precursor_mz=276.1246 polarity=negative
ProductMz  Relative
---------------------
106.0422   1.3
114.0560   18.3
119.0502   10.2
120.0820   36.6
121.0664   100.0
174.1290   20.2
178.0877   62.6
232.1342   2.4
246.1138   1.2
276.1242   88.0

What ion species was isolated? [M-H]-
Based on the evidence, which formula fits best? C15H19NO4
Key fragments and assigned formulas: 178.0877 C10H12NO2-, 174.1290 C12H16N-, 121.0664 C8H9O-, 120.0820 C8H10N-, 114.0560 C5H8NO2-
Please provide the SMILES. O=C(O)C1CCN(C(=O)COc2ccc(C)c(C)c2)C1
Instrument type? Bruker timsTOF Pro 2
Energy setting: stepped 20/40/60 eV
